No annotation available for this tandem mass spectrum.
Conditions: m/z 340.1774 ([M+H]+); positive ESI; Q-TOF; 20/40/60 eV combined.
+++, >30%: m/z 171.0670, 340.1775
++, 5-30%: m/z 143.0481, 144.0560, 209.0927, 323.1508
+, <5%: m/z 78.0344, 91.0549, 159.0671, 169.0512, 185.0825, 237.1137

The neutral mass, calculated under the [M+H]+ assumption, is 340.1774 - 1.0073 = 339.1701 Da.
How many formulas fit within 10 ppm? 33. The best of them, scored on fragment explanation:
C9H23FN9O2P +1.4 ppm, 84%
C18H21N5O2 +1.8 ppm, 91%
C14H26FNO7 +2.3 ppm, 77%
Top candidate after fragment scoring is C18H21N5O2 at +1.8 ppm with RDBE 11.
Working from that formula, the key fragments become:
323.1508 C18H19N4O2+, loss of ammonia (H3N)
237.1137 C14H13N4+, loss of C4H9NO2
171.0670 C9H7N4+, loss of C9H15NO2
169.0512 C9H5N4+, loss of C9H17NO2
144.0560 C8H6N3+, loss of C10H16N2O2
Annotation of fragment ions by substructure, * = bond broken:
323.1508 *C(=O)C1CCOC1C1CCN(c2nc3ccccn3c2C#N)CC1
237.1137 *C(*)C1CCN(c2nc3ccccn3c2C#N)CC1
144.0560 *c1nc2ccccn2c1C#N
The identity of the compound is N#Cc1c(N2CCC(C3OCCC3C(N)=O)CC2)nc2ccccn12, formula C18H21N5O2.
